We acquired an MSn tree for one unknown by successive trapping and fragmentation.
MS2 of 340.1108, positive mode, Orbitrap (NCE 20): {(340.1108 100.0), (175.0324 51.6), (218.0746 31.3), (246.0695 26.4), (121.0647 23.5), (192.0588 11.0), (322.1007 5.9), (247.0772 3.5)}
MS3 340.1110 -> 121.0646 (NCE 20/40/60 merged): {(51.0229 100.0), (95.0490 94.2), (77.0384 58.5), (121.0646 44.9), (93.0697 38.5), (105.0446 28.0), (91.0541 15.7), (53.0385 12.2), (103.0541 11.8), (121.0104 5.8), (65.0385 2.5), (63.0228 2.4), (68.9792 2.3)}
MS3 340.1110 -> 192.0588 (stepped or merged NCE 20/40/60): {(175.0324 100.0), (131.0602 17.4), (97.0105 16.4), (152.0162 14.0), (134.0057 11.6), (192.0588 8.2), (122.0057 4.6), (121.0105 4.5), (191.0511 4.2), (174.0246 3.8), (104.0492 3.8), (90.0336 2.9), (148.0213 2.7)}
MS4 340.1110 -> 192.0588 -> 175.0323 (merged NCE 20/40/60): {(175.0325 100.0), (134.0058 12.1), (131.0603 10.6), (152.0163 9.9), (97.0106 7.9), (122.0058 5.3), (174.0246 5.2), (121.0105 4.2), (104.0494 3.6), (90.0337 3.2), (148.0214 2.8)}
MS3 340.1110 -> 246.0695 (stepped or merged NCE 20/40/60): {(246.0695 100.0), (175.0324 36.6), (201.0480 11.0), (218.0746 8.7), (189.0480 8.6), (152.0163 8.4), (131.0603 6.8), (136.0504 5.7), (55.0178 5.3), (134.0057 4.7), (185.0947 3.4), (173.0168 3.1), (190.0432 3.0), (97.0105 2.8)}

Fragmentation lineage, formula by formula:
C18H18N3O2S+ -(C10H9N3OS)-> C8H9O+
C18H18N3O2S+ -(C9H8O2)-> C9H10N3S+ -(H3N)-> C9H7N2S+
C18H18N3O2S+ -(C6H6O)-> C12H12N3OS+
Adduct: [M+H]+
Formula: C18H17N3O2S
Smiles: CC(Oc1ccccc1)C(=O)NCc1nccnc1-c1ccsc1
